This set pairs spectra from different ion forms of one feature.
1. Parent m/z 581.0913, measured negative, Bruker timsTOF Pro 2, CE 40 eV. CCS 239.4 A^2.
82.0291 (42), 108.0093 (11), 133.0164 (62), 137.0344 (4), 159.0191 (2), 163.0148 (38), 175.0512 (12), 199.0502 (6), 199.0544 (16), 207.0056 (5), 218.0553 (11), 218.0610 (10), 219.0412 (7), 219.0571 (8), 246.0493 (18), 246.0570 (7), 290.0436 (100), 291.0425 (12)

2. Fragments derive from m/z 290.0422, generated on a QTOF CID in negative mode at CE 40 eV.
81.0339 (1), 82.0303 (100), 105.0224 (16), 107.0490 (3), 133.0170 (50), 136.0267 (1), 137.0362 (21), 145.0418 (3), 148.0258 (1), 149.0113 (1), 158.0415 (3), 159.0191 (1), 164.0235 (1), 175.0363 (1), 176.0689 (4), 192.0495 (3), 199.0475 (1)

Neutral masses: 291.0493 from 581.0913 as [2M-H]-; 291.0495 from 290.0422 as [M-H]-.
So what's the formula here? C12H9N3O6. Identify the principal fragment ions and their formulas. from the [2M-H]- precursor, 290.0436 C12H8N3O6-, 218.0553 C10H8N3O3-, 163.0148 C7H3N2O3-, 108.0093 C5H2NO2-, 82.0291 C4H4NO-. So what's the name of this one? 3-(5-methyl-1,2-oxazole-3-amido)-5-nitrobenzoic acid. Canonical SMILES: Cc1cc(C(=O)Nc2cc(C(=O)O)cc([N+](=O)[O-])c2)no1.
